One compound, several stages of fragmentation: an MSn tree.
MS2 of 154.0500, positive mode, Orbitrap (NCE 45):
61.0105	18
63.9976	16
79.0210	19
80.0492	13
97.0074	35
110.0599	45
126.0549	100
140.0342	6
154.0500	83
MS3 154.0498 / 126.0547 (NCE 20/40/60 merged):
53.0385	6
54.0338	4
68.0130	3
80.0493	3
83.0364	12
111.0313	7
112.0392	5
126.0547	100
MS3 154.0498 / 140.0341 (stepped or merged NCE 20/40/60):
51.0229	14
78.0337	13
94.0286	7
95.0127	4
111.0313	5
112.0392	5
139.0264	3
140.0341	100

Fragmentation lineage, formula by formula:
C7H8NO3+, minus CO gives C6H8NO2+
C7H8NO3+, minus CH2 gives C6H6NO3+
Adduct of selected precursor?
[M+H]+
Provide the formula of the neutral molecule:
C7H7NO3
State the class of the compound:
Pyridines and derivatives / Pyridinecarboxylic acids and derivatives
Structure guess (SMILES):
Cn1cc(C(=O)O)ccc1=O
